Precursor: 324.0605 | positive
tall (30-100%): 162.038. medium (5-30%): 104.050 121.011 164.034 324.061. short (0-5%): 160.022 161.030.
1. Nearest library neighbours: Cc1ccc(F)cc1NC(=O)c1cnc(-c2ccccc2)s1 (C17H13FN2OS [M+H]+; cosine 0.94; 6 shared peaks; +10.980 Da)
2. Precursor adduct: [M+H]+
3. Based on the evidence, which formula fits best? C17H10FN3OS
4. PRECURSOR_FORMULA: C17H11FN3OS+
5. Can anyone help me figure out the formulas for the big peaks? 104.050 C7H6N+
6. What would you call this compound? N-(2-cyano-4-fluorophenyl)-2-phenyl-1,3-thiazole-5-carboxamide
7. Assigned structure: N#Cc1cc(F)ccc1NC(=O)c1cnc(-c2ccccc2)s1
8. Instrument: Bruker timsTOF Pro 2
9. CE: 40 eV
10. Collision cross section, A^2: 180.7
